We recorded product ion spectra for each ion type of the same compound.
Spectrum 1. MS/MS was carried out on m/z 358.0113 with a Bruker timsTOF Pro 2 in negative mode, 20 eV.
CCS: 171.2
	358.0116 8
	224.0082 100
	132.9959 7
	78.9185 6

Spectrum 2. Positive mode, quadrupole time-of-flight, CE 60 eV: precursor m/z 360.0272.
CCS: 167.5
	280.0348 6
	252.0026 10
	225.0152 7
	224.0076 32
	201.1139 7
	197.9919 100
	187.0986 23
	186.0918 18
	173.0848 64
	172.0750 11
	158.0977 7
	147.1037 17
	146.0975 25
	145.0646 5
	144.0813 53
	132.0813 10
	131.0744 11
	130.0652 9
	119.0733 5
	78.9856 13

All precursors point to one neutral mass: 359.0186 from 358.0113 as [M-H]-; 359.0199 from 360.0272 as [M+H]+.
Question: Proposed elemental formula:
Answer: C14H18BrNO3S
Question: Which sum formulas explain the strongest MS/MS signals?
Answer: from the [M+H]+ precursor, 224.0076 C10H11BrN+, 197.9919 C8H9BrN+, 173.0848 C11H11NO+, 146.0975 C10H12N+, 144.0813 C10H10N+
Question: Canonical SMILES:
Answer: Cc1c(Br)ccc2c1N(C(=O)C(C)S(C)(=O)=O)CCC2
